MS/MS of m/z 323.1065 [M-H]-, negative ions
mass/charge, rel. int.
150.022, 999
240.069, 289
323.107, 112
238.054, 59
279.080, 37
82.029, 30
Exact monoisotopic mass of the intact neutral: 324.1144
Formula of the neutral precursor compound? C15H20N2O4S
Exercise: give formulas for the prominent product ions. 279.080 C13H15N2O3S-; 240.069 C11H14NO3S-; 238.054 C11H12NO3S-; 150.022 C4H8NO3S-
Elucidated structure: Cc1ccc(S(=O)(=O)N2CCOCC2)cc1C(=O)NC1CC1
Instrument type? Orbitrap ID-X
Which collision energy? 30% (normalized)
